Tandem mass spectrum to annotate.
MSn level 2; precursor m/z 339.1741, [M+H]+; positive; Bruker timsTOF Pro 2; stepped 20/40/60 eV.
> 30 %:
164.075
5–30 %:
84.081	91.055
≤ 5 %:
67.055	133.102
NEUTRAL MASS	338.1664
PRECURSOR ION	C17H27N2O3S+
FRAGMENTS	164.075 C6H14NO2S+, 91.055 C7H7+, 84.081 C5H10N+, 67.055 C5H7+
DIAGNOSTIC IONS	91.055 = benzyl/tropylium
FORMULA	C17H26N2O3S
RDBE	6
GROUPS	urea; benzene ring
SMILES	CC(NC(=O)NCC1(S(C)(=O)=O)CCC1)C(C)c1ccccc1
